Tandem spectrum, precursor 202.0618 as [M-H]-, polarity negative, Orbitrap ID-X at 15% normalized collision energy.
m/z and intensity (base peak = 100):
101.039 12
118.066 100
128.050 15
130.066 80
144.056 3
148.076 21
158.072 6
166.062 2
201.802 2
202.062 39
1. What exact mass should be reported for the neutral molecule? 203.0695
2. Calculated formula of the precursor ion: C10H8N3O2-
3. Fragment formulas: 158.072 C9H8N3-, 144.056 C8H6N3-
4. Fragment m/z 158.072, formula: C9H8N3-
5. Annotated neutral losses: CO2 (carbon dioxide) to 158.072
6. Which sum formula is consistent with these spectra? C10H9N3O2
7. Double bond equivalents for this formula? 8
8. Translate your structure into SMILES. O=C(O)Cn1cc(-c2ccccc2)nn1
